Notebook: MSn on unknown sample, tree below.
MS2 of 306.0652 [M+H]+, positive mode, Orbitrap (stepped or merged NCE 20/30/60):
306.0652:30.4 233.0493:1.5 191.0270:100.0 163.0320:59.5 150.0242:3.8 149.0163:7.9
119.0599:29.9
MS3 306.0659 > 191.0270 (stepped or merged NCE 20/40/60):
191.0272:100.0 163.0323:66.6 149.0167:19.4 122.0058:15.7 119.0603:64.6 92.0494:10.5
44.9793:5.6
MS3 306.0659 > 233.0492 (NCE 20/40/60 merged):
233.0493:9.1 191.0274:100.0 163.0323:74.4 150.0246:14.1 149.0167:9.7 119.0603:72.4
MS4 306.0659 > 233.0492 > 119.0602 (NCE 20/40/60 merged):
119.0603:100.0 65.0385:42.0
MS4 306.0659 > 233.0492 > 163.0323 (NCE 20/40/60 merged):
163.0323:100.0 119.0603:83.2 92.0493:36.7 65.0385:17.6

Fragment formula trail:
C12H12N5O3S+ -(C3H5N3O2)-> C9H7N2OS+
1. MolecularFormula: C12H11N5O3S
2. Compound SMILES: COc1nonc1NC(=O)CSc1nc2ccccc2[nH]1
